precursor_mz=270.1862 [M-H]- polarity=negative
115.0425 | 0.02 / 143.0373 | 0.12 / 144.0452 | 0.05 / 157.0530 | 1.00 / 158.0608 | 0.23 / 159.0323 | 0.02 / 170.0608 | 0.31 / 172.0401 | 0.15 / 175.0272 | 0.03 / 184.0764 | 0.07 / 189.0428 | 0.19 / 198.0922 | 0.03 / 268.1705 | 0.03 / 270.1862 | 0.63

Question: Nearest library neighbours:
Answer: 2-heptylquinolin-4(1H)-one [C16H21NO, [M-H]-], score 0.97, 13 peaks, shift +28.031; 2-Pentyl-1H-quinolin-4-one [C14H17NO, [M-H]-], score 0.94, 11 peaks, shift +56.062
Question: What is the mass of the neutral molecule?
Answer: 271.1936
Question: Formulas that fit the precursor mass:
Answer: C18H25NO (-0.5 ppm), C8H23F2N7O (+1.0 ppm), C13H25F4N (+4.3 ppm), C15H26FNO2 (-4.7 ppm)
Question: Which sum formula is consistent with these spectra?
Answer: C18H25NO
Question: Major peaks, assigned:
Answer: 184.0764 C12H10NO-, 170.0608 C11H8NO-, 158.0608 C10H8NO-, 157.0530 C10H7NO-, 144.0452 C9H6NO-, 143.0373 C9H5NO-
Question: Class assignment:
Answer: Quinolines and derivatives
Question: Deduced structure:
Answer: CCCCCCCCCc1cc(=O)c2ccccc2[nH]1
Question: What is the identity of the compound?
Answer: 2-Nonylquinolin-4(1h)-One
Question: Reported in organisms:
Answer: Ruta graveolens, Pseudomonas aeruginosa
Question: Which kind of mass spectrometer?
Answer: Orbitrap ID-X
Question: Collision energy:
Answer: NCE 60%
